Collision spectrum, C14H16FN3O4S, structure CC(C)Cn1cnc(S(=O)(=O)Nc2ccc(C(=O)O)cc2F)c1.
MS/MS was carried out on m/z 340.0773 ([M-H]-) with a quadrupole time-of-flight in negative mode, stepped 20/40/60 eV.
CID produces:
BIG PEAKS, over 30%	340.078 [C14H15FN3O4S-]
MID-SIZE PEAKS, 5 to 30%	240.025 [C9H7FN3O2S-] / 296.089 [C13H15FN3O2S-] / 220.019 [C9H6N3O2S-] / 109.034 / 186.047 / 171.024 / 212.119 / 153.023
SMALL PEAKS, up to 5%	123.092 [C7H11N2-] / 168.057 / 155.049 / 169.065 / 89.027 [C6H3N-] / 276.082 [C13H14N3O2S-] / 107.062 [C6H7N2-] / 122.084 / 219.011 / 97.995 [C3H2N2S-] / 130.992 [C3H3N2O2S-]
